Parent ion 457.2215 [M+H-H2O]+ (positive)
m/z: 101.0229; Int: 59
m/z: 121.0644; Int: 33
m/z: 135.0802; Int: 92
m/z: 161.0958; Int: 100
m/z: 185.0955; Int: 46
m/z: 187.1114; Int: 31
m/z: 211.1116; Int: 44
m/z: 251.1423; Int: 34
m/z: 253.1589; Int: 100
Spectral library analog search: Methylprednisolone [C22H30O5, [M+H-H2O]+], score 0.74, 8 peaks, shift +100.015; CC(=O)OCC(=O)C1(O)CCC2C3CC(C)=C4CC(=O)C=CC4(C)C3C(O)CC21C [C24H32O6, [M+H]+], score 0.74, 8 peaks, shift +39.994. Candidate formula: C26H34O8. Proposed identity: Methylprednisolone hemisuccinate. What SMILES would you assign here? CC1CC2C(C(O)CC3(C)C2CCC3(O)C(=O)COC(=O)CCC(=O)O)C2(C)C=CC(=O)C=C12. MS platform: Orbitrap ID-X. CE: 30% (normalized).
